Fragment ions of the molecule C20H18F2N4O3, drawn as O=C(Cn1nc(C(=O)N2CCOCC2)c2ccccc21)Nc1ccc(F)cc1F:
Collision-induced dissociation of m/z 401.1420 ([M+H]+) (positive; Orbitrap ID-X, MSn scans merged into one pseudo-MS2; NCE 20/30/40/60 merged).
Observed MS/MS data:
75.023 51 C6H3+
103.041 44
104.049 39
117.045 38 C7H5N2+
127.035 66
129.045 59 C8H5N2+
131.060 148 C8H7N2+
142.046 322 C7H6F2N+
145.039 452 C8H5N2O+
163.050 439
168.026 33 C8H4F2NO+
175.050 63
256.068 42 C14H8F2N3+
314.073 999 C16H10F2N3O2+
332.084 616
401.142 468 C20H19F2N4O3+
